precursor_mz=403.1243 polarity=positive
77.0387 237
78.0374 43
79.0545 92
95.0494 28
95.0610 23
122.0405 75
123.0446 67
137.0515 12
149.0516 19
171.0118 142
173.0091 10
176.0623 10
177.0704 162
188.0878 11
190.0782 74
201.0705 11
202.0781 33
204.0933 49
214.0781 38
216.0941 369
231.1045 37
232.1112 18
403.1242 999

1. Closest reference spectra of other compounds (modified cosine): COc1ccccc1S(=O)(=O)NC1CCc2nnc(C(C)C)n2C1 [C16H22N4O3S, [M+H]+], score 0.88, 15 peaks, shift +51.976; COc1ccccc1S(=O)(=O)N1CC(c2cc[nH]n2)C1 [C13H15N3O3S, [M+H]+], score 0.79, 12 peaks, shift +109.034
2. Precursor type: [M+H]+
3. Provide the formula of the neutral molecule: C19H19FN4O3S
4. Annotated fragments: 216.0941 C12H11FN3+, 214.0781 C12H9FN3+, 204.0933 C11H11FN3+, 190.0782 C10H9FN3+, 171.0118 C7H7O3S+, 79.0545 C6H7+, 78.0374 C2H8NS+, 77.0387 C6H5+
5. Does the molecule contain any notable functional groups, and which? methoxy, sulfonamide, benzene ring, aryl fluoride
6. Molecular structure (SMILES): COc1ccccc1S(=O)(=O)NC1CCc2nnc(-c3ccc(F)cc3)n2C1
7. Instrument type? Bruker timsTOF Pro 2
8. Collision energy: 20/40/60 eV combined
9. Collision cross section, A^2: 190.3
